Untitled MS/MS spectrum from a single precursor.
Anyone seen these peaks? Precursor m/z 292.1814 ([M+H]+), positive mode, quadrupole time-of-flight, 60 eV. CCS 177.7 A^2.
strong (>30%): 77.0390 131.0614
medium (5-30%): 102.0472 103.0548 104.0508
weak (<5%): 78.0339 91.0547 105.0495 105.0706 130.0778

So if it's [M+H]+, the molecule itself is 292.1814 - 1.0073 = 291.1741 Da.
For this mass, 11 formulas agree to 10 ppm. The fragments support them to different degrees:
C16H22FN3O -1.9 ppm, 98%
C19H21N3 +2.0 ppm, 98%
C16H25N3S -9.6 ppm, 100%
Tied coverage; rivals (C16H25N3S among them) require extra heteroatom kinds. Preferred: C19H21N3, +2.0 ppm, RDBE 11.
Formulas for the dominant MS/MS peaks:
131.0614 C8H7N2+, loss of C11H15N
103.0548 C8H7+, loss of C11H15N3
102.0472 C8H6+, loss of C11H16N3
77.0390 C6H5+, loss of C13H17N3; phenyl
Possible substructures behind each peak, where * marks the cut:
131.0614 *Cc1ccc2cn[nH]c2c1
103.0548 *C(*)c1ccccc1C
102.0472 *C(*)c1ccccc1C
77.0390 *c1ccccc1*
Match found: C19H21N3 / Cc1ccccc1C1CCN(Cc2ccc3cn[nH]c3c2)C1
